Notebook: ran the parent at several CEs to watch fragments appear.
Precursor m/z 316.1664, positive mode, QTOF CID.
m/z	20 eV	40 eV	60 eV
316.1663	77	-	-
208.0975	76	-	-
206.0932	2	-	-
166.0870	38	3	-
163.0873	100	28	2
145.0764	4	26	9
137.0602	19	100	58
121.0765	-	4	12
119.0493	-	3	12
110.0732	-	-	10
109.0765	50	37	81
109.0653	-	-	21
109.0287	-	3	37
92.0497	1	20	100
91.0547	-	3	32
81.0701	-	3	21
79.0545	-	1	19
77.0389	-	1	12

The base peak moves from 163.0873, C9H11N2O+, at the lowest energy to 92.0497, C6H6N+, at the highest.
Which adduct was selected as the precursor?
[M+H]+
Provide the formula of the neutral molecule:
C17H21N3O3
Which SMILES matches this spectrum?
Cc1cccc(NC(=O)CCNC(=O)c2occc2C(C)C)n1
